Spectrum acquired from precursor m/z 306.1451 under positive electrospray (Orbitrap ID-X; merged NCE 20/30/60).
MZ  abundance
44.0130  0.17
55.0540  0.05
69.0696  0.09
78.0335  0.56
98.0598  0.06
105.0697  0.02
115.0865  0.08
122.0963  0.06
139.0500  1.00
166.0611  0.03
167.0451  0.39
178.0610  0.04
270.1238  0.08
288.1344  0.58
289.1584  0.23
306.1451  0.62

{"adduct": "[M+H]+", "formula": "C15H19N3O4", "smiles": "NC(=O)c1ccc(C(=O)N2CCC(CCC(=O)O)CC2)nc1"}
